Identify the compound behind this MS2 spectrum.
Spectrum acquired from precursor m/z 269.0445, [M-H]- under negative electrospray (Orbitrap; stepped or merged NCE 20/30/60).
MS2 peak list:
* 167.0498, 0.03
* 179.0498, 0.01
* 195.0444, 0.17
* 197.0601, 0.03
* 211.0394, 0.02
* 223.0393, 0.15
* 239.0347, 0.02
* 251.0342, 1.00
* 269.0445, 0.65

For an [M-H]- ion, the uncharged species has mass 269.0445 + 1.0073 = 270.0518 Da.
5 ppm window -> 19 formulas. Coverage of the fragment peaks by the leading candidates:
C7H11F5O5 -3.3 ppm, 95%
C15H10O5 -3.9 ppm, 100%
C7H12ClFN4O4 -4.9 ppm, 100%
Result: C15H10O5 (-3.9 ppm, RDBE 11). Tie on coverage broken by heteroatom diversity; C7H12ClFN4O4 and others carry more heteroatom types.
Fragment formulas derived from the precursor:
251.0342 C15H7O4-, loss of water (H2O)
223.0393 C14H7O3-, loss of CH2O2
195.0444 C13H7O2-, loss of C2H2O3
Identified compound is Lucidin; C15H10O5; c1ccc2c(c1)C(=O)c1cc(O)c(CO)c(O)c1C2=O
Pathway, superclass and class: Polyketides > Polycyclic aromatic polyketides
